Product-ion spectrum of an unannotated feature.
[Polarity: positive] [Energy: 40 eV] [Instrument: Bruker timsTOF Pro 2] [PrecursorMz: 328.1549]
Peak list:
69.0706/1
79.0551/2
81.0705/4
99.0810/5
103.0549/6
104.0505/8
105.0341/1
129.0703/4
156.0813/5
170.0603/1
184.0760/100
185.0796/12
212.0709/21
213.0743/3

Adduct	[M+H]+
Neutral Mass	327.1471
Precursor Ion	C19H22NO4+
Formula	C19H21NO4
Smiles	CC(OC(=O)c1nc(-c2ccccc2)oc1C1CC1)C1CCOC1
